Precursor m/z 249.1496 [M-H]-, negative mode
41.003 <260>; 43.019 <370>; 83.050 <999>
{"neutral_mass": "250.1569", "formula": "C15H22O3", "rdbe": "5", "class": "Lipids and lipid-like molecules > Prenol lipids > Sesquiterpenoids", "np_class": "Terpenoids; Sesquiterpenoids", "smiles": "C=C(C(=O)O)C1CC2=C(C)CCCC2(C)CC1O", "name": "2-[(2R,3S,4aR)-3-hydroxy-4a,8-dimethyl-2,3,4,5,6,7-hexahydro-1H-naphthalen-2-yl]prop-2-enoic acid", "reported_from": "Neopallasia pectinata, Artemisia pectinata", "instrument": "Orbitrap ID-X", "collision_energy": "NCE 60%"}
